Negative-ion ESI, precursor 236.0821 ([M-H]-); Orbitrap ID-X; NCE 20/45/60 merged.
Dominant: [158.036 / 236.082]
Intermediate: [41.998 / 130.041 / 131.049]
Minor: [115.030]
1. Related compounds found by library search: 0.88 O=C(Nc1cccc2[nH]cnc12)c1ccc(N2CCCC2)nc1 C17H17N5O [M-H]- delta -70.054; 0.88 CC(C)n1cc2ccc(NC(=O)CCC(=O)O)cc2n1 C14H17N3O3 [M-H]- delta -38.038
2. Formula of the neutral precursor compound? C14H11N3O
3. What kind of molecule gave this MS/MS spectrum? Pyrrolopyridines
4. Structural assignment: n1cc2[nH]ccc2cc1NC(=O)c1ccccc1
5. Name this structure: OAC1
